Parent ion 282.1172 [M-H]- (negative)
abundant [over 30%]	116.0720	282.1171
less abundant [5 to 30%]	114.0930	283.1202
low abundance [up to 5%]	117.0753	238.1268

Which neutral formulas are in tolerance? C14H21NO3S (+0.9 ppm), C14H19ClFN3 (-2.4 ppm), C10H20F2N3O2P (-5.8 ppm), C14H18FNO4 (+8.8 ppm); 20 CHNOPSFCl formulas within 10 ppm
Which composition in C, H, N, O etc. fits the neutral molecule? C14H21NO3S
Substructures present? carboxylic acid; amide; thiophene
Name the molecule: 3-methyl-2-[4-(5-methylthiophen-2-yl)butanamido]butanoic acid
Give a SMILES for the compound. Cc1ccc(CCCC(=O)NC(C(=O)O)C(C)C)s1
MS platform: Bruker timsTOF Pro 2
Collision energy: 20 eV
Collision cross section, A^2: 174.2
